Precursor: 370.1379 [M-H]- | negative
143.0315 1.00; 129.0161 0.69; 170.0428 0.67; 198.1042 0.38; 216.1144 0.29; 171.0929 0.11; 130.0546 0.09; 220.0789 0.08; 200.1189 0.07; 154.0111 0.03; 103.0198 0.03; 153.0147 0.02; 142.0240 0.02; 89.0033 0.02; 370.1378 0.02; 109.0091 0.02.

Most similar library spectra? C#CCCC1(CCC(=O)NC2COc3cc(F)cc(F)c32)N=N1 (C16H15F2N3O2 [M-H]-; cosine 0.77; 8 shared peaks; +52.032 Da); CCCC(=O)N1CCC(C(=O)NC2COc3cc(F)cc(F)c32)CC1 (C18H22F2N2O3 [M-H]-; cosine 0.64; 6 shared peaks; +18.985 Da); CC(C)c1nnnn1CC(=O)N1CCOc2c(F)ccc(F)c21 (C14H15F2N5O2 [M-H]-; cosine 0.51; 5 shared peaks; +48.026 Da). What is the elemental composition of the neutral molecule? C20H19F2N3O2. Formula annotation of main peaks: 220.0789 C12H11FNO2-, 216.1144 C12H14N3O-, 200.1189 C12H14N3-, 198.1042 C12H12N3-, 171.0929 C11H11N2-, 170.0428 C8H6F2NO-, 143.0315 C7H5F2O-, 129.0161 C6H3F2O-. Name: 3-(1H-1,3-benzodiazol-2-yl)-N-(4,6-difluoro-2,3-dihydro-1-benzofuran-3-yl)-2,2-dimethylpropanamide. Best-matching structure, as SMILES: CC(C)(Cc1nc2ccccc2[nH]1)C(=O)NC1COc2cc(F)cc(F)c21. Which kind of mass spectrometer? Bruker timsTOF Pro 2. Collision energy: 40 eV. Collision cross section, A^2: 182.9.
